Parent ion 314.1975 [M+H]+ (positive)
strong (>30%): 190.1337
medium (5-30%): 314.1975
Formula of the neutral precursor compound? C17H23N5O. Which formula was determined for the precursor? C17H24N5O+. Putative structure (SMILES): Cc1cc(N2CCC(COc3ncnc(C)c3C)CC2)ncn1. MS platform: Orbitrap ID-X. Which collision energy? NCE 20.
